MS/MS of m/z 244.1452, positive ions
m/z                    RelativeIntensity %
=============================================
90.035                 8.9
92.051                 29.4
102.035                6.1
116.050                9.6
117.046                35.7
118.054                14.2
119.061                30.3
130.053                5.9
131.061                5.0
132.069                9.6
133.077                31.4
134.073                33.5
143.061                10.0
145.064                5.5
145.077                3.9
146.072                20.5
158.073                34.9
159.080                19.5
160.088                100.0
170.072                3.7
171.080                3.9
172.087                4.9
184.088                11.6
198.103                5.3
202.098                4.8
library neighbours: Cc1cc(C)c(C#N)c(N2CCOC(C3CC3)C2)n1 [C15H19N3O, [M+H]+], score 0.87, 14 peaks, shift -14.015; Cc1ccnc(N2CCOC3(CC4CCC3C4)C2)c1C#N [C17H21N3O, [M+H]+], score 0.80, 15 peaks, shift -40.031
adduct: [M+H]+
formula: C14H17N3O
smiles: Cc1ccnc(N2CCOC(C3CC3)C2)c1C#N
instrument: Bruker timsTOF Pro 2
collision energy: 40 eV
ccs: 158.2
